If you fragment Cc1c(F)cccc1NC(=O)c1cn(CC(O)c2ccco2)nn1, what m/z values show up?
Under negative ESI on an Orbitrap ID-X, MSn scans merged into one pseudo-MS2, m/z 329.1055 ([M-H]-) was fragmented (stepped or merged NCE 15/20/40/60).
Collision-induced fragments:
{52.0191, 252} {65.9984, 999} {80.0141, 145} {124.0566, 205}[C7H7FN-] {148.0567, 93} {176.0347, 334} {205.0778, 70} {219.0687, 208}[C10H8FN4O-]
